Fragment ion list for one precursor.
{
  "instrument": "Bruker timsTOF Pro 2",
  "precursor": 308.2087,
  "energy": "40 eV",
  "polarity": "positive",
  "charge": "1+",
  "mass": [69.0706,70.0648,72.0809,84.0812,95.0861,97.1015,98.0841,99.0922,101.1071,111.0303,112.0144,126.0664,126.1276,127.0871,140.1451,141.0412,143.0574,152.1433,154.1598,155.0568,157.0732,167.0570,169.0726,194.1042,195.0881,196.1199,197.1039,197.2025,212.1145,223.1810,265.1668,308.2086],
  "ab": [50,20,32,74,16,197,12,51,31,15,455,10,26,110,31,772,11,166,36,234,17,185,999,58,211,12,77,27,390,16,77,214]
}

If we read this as [M+H]+, the neutral should be 308.2087 - 1.0073 = 307.2014 Da.
Of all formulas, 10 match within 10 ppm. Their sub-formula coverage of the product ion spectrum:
C12H26FN5O3 -1.8 ppm, 22%
C15H25N5O2 +1.9 ppm, 99%
C15H33NOS2 +3.5 ppm, 78%
C10H26ClN9 +4.7 ppm, 67%
C14H29NO6 +6.3 ppm, 29%
Only C15H25N5O2 explains m/z 112.0144, assigning it to C3H2N3O2+; C15H33NOS2 does not.
Given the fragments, C15H25N5O2 is the most plausible formula (+1.9 ppm; RDBE 6).
Taking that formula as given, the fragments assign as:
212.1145 C8H14N5O2+, loss of C7H12
195.0881 C8H11N4O2+, loss of C7H15N
169.0726 C6H9N4O2+, loss of C9H17N
155.0568 C5H7N4O2+, loss of C10H19N
141.0412 C4H5N4O2+, loss of C11H21N
112.0144 C3H2N3O2+, loss of C12H24N2
97.1015 C7H13+, loss of C8H13N5O2
Q: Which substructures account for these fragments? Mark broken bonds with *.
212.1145 *N1CCCN(C(=O)c2nc(=O)[nH][nH]2)CC1
195.0881 *CCCN(CC*)C(=O)c1nc(=O)[nH][nH]1
112.0144 *C(=O)c1nc(=O)[nH][nH]1
97.1015 *CC1CCCCC1
Final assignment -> 5-[4-(cyclohexylmethyl)-1,4-diazepane-1-carbonyl]-2,3-dihydro-1H-1,2,4-triazol-3-one, C15H25N5O2, O=C(c1nc(=O)[nH][nH]1)N1CCCN(CC2CCCCC2)CC1
